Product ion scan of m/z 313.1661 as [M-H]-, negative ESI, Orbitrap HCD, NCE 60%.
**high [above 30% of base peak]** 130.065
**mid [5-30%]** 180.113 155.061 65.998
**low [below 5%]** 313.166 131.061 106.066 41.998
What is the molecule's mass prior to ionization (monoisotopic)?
314.1743
Composition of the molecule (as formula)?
C17H22N4O2
Q: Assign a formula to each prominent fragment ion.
155.061 C10H7N2-
What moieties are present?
tertiary amine, benzene ring, piperazine, pyrimidine
Can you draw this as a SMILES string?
CCN1CCN(c2cc(=O)n(-c3cccc(C)c3)c(=O)[nH]2)CC1
